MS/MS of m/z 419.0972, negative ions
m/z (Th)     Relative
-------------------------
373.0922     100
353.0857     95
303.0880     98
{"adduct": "[M+HCOO]-", "formula": "C18H13F3N4O2", "fragments": "373.0922 C18H12F3N4O2-, 353.0857 C18H11F2N4O2-, 303.0880 C17H11N4O2-", "groups": "amide, aniline nitrogen, benzene ring, pyrimidine, aryl fluoride", "smiles": "O=C(Nc1ccc(OC(F)F)cc1F)c1cccc(Nc2ncccn2)c1", "instrument": "Orbitrap ID-X", "collision_energy": "merged NCE 20/60"}
